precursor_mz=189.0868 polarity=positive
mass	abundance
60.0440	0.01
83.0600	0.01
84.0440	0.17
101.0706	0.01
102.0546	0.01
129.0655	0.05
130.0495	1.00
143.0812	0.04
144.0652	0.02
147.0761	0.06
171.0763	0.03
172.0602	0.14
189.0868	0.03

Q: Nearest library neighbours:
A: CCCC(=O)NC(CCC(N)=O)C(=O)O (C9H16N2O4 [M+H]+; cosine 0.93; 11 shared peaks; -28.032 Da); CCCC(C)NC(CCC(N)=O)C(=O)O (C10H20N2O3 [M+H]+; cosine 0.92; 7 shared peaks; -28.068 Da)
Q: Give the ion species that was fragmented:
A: [M+H]+
Q: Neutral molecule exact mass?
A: 188.0797
Q: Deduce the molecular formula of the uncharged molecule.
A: C7H12N2O4
Q: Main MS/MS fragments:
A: 172.0602 C7H10NO4+, 130.0495 C5H8NO3+, 84.0440 C4H6NO+
Q: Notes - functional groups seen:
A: carboxylic acid; amide
Q: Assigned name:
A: N-Acetyl-L-glutamine
Q: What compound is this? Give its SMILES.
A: CC(=O)NC(CCC(N)=O)C(=O)O
Q: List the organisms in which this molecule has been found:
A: Caenorhabditis elegans
Q: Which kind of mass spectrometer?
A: Orbitrap ID-X
Q: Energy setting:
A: 15% (normalized)
